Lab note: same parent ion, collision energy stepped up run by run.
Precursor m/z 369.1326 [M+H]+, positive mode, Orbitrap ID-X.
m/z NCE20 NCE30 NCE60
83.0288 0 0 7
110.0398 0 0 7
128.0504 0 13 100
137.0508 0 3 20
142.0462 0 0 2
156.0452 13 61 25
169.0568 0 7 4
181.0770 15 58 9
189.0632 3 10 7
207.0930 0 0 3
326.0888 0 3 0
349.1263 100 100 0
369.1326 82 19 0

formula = C17H16F4N4O
smiles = Cc1cnc(C(=O)N2CCN(c3ccc(C(F)(F)F)cn3)CC2)c(F)c1
